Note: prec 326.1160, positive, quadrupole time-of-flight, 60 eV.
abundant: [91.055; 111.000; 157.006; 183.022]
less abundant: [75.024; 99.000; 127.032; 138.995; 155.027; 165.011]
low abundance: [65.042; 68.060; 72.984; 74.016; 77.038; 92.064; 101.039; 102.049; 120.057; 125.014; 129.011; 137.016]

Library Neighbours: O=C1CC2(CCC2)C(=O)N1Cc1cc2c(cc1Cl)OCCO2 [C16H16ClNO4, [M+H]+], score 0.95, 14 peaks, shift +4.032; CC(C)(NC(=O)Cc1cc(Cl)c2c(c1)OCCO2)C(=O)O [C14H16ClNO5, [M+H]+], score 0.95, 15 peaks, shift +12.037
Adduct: [M+H]+
Formula: C16H20ClNO4
Precursor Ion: C16H21ClNO4+
Fragments: 183.022 C9H8ClO2+, 157.006 C7H6ClO2+, 111.000 C6H4Cl+
Diagnostic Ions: 91.055 = benzyl/tropylium
Smiles: CC(C(=O)O)N(Cc1cc2c(cc1Cl)OCCO2)C1CCC1
